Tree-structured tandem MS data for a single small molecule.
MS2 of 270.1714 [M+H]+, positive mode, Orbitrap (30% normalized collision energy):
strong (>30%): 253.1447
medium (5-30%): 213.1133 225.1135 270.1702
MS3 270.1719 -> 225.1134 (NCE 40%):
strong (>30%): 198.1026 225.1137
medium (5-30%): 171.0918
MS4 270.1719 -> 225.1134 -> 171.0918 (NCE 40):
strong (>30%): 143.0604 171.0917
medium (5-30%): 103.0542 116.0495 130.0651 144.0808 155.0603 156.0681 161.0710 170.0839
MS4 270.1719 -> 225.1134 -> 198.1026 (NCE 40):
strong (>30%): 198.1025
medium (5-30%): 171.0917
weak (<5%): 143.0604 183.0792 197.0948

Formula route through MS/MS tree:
C15H20N5+ -(C2H7N)-> C13H13N4+ -(C2H2N2)-> C11H11N2+
C15H20N5+ -(C2H7N)-> C13H13N4+ -(CHN)-> C12H12N3+
Formula: C15H19N5
Smiles: Cc1ccc2nc(NCCCN)c3ncc(C)n3c2c1
